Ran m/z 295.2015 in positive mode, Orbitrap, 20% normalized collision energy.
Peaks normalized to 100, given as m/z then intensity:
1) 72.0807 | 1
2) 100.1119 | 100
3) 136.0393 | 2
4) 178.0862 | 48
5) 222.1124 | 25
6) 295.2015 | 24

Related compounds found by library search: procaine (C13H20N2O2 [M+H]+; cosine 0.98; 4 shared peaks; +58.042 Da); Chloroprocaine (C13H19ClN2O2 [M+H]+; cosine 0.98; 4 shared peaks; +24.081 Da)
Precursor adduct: [M+H]+
Monoisotopic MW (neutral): 294.1943
Formulas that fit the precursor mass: C16H26N2O3 (-0.4 ppm), C9H26N8OS (-2.7 ppm), C13H27FN2O4 (-4.3 ppm), C9H23FN8O2 (+4.8 ppm); 7 CHNOPSFCl formulas within 5 ppm
Which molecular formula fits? C16H26N2O3
What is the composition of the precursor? C16H27N2O3+
Product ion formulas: 222.1124 C12H16NO3+, 178.0862 C10H12NO2+, 100.1119 C6H14N+
Compound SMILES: C(=O)(OCCN(CC)CC)c1ccc(OCCC)c(N)c1
Assigned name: proparacaine
